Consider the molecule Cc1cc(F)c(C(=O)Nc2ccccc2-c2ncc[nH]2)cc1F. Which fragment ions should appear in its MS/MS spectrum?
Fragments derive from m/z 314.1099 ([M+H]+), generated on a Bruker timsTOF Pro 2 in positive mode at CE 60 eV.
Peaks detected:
strong (>30%): 127.037 155.032
medium (5-30%): 101.020 107.030 116.050
weak (<5%): 77.039 89.039 102.034 142.053 143.060
